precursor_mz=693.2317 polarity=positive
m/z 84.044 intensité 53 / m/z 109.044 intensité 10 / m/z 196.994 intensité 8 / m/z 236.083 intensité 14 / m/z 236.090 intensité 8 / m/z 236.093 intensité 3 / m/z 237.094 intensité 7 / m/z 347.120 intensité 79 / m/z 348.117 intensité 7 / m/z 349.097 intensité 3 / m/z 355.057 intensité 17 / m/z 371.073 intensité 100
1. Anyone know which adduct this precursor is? [2M+H]+
2. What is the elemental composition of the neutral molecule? C18H16F2N2O3
3. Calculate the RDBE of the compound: 11
4. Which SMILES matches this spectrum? O=C1CCC(C(=O)Nc2ccc(OCc3cccc(F)c3)c(F)c2)N1
5. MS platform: Bruker timsTOF Pro 2
6. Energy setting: 40 eV
7. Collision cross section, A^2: 240.4
